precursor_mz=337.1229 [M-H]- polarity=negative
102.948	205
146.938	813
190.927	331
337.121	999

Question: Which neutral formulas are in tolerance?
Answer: C16H22N2O4S (+0.4 ppm), C19H18F4O (+2.4 ppm), C11H17F3N6O3 (-3.7 ppm); 35 CHNOPSFCl formulas within 5 ppm
Question: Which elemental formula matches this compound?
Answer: C16H22N2O4S
Question: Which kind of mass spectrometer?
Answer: Orbitrap ID-X
Question: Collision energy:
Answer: 20% (normalized)
